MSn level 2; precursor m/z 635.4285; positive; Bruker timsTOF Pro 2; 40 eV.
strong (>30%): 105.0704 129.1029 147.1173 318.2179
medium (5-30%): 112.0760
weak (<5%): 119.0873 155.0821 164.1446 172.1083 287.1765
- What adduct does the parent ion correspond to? [2M+H]+
- Exact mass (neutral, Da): 317.2103
- Give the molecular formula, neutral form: C18H27N3O2
- MS2 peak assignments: 318.2179 C18H28N3O2+, 147.1173 C11H15+, 129.1029 C6H13N2O+, 119.0873 C9H11+, 112.0760 C6H10NO+, 105.0704 C8H9+
- What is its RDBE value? 7
- Inferred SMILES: CC(C)Cc1ccccc1CNC(=O)NC1CCC(=O)N(C)C1
- Record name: 1-(1-methyl-6-oxopiperidin-3-yl)-3-{[2-(2-methylpropyl)phenyl]methyl}urea
